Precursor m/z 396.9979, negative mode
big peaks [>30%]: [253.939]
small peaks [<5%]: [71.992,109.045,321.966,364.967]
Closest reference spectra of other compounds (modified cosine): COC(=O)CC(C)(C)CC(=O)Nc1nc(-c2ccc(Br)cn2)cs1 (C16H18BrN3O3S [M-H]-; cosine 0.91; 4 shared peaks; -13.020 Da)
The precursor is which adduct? [M-H]-
Based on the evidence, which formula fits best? C14H15BrN4O3S
Give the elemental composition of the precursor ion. C14H14BrN4O3S-
Present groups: amide; methoxy; carbamate; pyridine; thiazole; aryl bromide
Proposed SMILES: COC(=O)NCCCC(=O)Nc1nc(-c2ccc(Br)cn2)cs1
Instrument: Bruker timsTOF Pro 2
Which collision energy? 40 eV
Collision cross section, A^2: 187.2
